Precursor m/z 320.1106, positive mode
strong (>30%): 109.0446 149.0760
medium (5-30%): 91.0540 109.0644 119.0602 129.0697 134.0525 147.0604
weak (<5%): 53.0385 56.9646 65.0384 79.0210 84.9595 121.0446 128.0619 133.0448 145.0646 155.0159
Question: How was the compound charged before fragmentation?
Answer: [M+H]+
Question: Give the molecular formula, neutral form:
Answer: C17H18FNO2S
Question: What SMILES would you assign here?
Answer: Cc1ccc(S(=O)(=O)N2CCCC2c2ccc(F)cc2)cc1
Question: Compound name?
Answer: Ro 67-7476
Question: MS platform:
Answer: Orbitrap ID-X
Question: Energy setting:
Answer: NCE 60%
